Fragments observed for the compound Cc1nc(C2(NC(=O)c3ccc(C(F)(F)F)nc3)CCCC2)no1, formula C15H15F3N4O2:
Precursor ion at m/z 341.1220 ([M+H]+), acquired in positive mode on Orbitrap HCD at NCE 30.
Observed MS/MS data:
strong (>30%): 109.0757 [C6H9N2+] 151.0863 [C8H11N2O+] 174.0160 [C7H3F3NO+] 67.0539 [C5H7+] 191.0423 [C7H6F3N2O+]
medium (5-30%): 257.0897 [C12H12F3N2O+] 95.0854 91.0539 130.1223 161.0023
